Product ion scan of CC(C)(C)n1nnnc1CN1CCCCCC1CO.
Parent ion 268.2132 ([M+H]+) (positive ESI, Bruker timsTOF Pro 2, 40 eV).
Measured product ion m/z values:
high, above 30% of base peak: 142.123
mid, 5-30%: 98.097, 88.076
low, below 5%: 130.123, 95.086
CCS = 166.9
